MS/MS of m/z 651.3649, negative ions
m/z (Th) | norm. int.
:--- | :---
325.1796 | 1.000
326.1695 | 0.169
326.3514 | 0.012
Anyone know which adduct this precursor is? [2M-H]-
Assigned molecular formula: C17H22N6O
Rings/DBs: 10
Instrument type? Bruker timsTOF Pro 2
Collision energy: 20 eV
CCS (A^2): 264.9
